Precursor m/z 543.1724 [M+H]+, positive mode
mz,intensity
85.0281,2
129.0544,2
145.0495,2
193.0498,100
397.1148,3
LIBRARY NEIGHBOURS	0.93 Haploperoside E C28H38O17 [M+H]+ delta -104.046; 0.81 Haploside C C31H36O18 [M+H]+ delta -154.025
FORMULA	C24H30O14
FRAGMENTS	397.1148 C18H21O10+; 193.0498 C10H9O4+
SMILES	COc1cc2ccc(=O)oc2cc1OC1OC(COC2OC(C)C(O)C(O)C2O)C(O)C(OC(C)=O)C1O
INSTRUMENT	Orbitrap ID-X
COLLISION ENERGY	NCE 20%
